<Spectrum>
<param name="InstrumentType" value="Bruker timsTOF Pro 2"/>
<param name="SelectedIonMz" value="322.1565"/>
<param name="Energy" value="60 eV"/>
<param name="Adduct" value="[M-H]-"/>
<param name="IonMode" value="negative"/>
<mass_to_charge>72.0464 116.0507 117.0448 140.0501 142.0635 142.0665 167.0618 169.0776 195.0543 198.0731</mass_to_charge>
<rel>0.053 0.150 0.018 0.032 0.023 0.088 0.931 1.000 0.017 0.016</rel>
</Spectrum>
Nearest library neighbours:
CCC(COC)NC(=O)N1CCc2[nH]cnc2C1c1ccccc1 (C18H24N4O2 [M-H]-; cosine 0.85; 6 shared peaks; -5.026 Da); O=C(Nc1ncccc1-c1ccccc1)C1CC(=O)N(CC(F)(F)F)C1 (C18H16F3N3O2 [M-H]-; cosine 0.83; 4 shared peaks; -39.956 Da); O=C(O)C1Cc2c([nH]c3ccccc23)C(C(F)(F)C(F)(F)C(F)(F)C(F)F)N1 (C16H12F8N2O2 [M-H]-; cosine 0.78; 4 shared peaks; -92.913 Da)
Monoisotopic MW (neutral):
323.1634
Which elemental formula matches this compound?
C19H21N3O2
Formula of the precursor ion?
C19H20N3O2-
Propose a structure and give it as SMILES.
CCC(=O)N1CCC(C(=O)Nc2ncccc2-c2ccccc2)C1
Name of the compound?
N-(3-phenylpyridin-2-yl)-1-propanoylpyrrolidine-3-carboxamide
